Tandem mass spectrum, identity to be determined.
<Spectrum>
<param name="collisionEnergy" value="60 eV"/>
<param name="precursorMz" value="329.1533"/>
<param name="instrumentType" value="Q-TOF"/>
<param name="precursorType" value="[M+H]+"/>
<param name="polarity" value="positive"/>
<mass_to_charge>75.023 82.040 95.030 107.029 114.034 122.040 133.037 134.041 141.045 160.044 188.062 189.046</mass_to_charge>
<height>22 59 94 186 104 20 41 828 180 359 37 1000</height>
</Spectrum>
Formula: C16H17FN6O
Smiles: CC(C)n1cnnc1CNC(=O)c1ccn(-c2cccc(F)c2)n1
